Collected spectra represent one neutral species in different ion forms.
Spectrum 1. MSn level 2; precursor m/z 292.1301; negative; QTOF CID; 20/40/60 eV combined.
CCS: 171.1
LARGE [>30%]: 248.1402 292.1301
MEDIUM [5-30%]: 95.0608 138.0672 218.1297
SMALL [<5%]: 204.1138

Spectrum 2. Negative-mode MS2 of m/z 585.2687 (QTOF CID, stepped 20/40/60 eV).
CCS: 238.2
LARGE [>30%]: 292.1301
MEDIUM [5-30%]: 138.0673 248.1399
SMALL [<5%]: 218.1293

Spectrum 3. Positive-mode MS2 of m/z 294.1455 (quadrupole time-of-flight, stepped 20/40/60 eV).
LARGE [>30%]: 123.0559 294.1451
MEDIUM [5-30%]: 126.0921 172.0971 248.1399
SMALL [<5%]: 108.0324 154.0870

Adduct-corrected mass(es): 293.1374 from 292.1301 as [M-H]-; 293.1380 from 585.2687 as [2M-H]-; 293.1382 from 294.1455 as [M+H]+.
1. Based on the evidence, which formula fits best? C14H19N3O4
2. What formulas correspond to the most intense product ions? from the [2M-H]- precursor, 292.1301 C14H18N3O4-; 248.1399 C13H18N3O2-; 138.0673 C6H8N3O-
3. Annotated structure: CCc1cc(C(=O)N2CC3COCCC3(C(=O)O)C2)n[nH]1
